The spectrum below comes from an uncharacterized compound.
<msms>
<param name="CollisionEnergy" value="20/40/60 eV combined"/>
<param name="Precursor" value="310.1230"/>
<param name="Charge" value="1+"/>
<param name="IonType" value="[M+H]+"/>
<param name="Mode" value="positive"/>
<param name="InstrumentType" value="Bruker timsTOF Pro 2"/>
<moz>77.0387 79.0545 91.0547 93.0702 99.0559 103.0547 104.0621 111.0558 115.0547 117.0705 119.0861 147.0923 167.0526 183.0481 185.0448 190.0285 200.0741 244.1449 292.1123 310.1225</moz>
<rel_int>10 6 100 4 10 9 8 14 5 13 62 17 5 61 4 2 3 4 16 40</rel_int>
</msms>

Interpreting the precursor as [M+H]+ gives M = 310.1230 - 1.0073, i.e. 309.1157 Da.
Of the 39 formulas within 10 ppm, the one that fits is C14H19N3O3S (+3.3 ppm, RDBE 7).
Consistent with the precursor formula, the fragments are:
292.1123 C14H18N3O2S+, loss of water (H2O)
183.0481 C9H11O2S+, loss of C5H9N3O
119.0861 C9H11+, loss of C5H9N3O3S
117.0705 C9H9+, loss of C5H11N3O3S
111.0558 C5H7N2O+, loss of C9H13NO2S
103.0547 C8H7+, loss of C6H13N3O3S
99.0559 C4H7N2O+, loss of C10H13NO2S
91.0547 C7H7+, loss of C7H13N3O3S; benzyl/tropylium
77.0387 C6H5+, loss of C8H15N3O3S; phenyl
Result: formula C14H19N3O3S, SMILES Cc1noc(CCNS(=O)(=O)c2ccc(C(C)C)cc2)n1
